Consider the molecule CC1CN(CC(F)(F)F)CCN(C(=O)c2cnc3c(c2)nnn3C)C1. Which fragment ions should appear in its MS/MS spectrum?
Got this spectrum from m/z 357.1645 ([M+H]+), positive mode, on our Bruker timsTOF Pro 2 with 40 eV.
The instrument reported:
m/z	int
78.0345	85
93.0214	23
105.0454	218
106.0292	107
126.0531	28
133.0403	999
134.0595	33
135.0616	49
161.0469	307
163.0621	489
193.0956	38
195.1111	70
216.1135	29
244.1201	32
247.1059	82
357.1655	636
